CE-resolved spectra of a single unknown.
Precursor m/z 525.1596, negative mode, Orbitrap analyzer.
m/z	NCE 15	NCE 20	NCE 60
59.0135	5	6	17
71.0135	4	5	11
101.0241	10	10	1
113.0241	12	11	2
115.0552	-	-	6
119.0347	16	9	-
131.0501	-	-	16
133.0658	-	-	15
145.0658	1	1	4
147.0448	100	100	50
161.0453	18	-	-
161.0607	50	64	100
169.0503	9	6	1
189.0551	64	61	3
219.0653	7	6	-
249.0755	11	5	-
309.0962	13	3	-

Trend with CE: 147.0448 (C9H7O2-) dominant early, 161.0607 (C10H9O2-) dominant late.
Q: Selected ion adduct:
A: [M+HCOO]-
Q: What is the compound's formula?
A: C23H28O11
Q: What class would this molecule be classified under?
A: Fatty acyl glycosides
Q: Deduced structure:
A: COC(=O)C1=CC(O)C(O)C(OC2OC(COC(=O)C=Cc3ccccc3)C(O)C(O)C2O)C1
